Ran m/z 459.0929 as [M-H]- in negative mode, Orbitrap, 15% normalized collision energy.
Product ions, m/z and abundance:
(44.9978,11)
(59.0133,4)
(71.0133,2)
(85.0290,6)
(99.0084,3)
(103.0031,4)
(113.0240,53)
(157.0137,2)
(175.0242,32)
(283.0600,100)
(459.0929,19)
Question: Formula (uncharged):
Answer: C22H20O11
Question: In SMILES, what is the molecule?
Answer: COc1c(OC2OC(C(=O)O)C(O)C(O)C2O)cc2oc(-c3ccccc3)cc(=O)c2c1O
Question: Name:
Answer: oroxylin A glucuronide
Question: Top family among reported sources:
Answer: Lamiaceae
